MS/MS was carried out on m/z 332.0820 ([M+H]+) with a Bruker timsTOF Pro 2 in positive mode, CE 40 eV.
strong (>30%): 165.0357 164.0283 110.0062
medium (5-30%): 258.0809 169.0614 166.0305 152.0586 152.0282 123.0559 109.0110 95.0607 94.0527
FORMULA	C14H13N5O3S
PRECURSOR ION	C14H14N5O3S+
FRAGMENTS	258.0809 C12H12N5S+; 169.0614 C7H9N2O3+; 164.0283 C7H6N3S+; 152.0282 C6H6N3S+; 123.0559 C6H7N2O+; 95.0607 C5H7N2+; 94.0527 C5H6N2+
SMILES	COc1cc(NCc2nc(-c3cccs3)n[nH]2)ccc1[N+](=O)[O-]
NAME	3-methoxy-4-nitro-N-{[3-(thiophen-2-yl)-1H-1,2,4-triazol-5-yl]methyl}aniline
